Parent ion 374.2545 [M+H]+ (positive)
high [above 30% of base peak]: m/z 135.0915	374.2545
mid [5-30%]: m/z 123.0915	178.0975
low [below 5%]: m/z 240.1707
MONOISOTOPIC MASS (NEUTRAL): 373.2478
Formula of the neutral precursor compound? C20H31N5O2
functional_groups: amide; urea; piperazine; imidazole
Suggested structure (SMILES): CC(=O)N1CCN(C(=O)NCc2cnc3n2CCCC3)CC12CCCCC2
Instrument: Orbitrap ID-X
Collision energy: NCE 20
